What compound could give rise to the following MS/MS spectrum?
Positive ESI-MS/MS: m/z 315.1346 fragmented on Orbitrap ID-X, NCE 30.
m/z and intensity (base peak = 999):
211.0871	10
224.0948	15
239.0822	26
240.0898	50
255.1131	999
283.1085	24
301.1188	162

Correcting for [M+H]+, the parent compound comes out at 315.1346 - 1.0073 = 314.1273 Da.
Against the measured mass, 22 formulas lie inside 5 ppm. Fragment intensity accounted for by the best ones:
C8H20FN6O4P +1.8 ppm, 100%
C17H18N2O4 +2.1 ppm, 100%
C9H22N4O6S +4.2 ppm, 100%
Parsimony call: C17H18N2O4 (+2.1 ppm, RDBE 10) beats C9H22N4O6S, which covers the fragments equally but needs more heteroatom kinds.
Major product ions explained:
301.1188 C16H17N2O4+, loss of CH2
255.1131 C15H15N2O2+, loss of C2H4O2
240.0898 C14H12N2O2+, loss of C3H7O2
Compound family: Pyridoindoles
So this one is DMCM, C17H18N2O4, with SMILES CCc1c(C(=O)OC)ncc2[nH]c3cc(OC)c(OC)cc3c12.
